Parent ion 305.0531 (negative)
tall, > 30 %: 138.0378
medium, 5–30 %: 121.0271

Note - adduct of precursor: [M-H]-. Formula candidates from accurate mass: C15H15ClN2OS (+3.3 ppm), C10H15FN4O2S2 (-5.5 ppm), C12H13ClF2N2O3 (+6.9 ppm), C8H11F5N4OS (+9.8 ppm), C12H15FO6S (+9.9 ppm); 75 CHNOPSFCl formulas within 10 ppm. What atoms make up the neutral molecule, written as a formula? C15H15ClN2OS. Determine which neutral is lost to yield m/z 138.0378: C8H6ClNO. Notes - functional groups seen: amide, benzene ring, thiazole, aryl chloride. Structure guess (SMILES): Cc1cccc(Cl)c1NC(=O)c1cnc(CC2CC2)s1. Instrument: Bruker timsTOF Pro 2. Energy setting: 40 eV. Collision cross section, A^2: 174.2.
